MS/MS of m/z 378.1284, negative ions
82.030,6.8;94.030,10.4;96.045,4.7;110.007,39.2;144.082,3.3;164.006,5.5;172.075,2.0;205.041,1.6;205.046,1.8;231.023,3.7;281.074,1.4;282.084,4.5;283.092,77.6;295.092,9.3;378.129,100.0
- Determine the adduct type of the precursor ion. [M-H]-
- What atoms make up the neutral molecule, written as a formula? C21H21N3O2S
- Output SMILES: Cc1cc(CSc2ncccc2C(=O)NC2CCCc3ccccc32)no1
- MS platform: Bruker timsTOF Pro 2
- Collision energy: 20 eV
- Collision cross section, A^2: 195.1
